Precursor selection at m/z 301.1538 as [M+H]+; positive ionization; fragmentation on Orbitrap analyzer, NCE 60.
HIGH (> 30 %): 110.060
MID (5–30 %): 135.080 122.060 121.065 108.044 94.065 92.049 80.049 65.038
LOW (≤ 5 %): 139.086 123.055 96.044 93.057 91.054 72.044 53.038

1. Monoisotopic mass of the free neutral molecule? 300.1474
2. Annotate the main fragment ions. 122.060 C7H8NO+; 121.065 C8H9O+; 110.060 C6H8NO+; 108.044 C6H6NO+; 94.065 C6H8N+
3. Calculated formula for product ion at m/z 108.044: C6H6NO+
4. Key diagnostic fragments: 121.065 = methoxybenzyl
5. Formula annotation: C17H20N2O3
6. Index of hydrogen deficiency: 9
7. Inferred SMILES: COc1ccc(CCC(=O)NCc2cccnc2OC)cc1
8. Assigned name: 3-(4-methoxyphenyl)-N-[(2-methoxypyridin-3-yl)methyl]propanamide
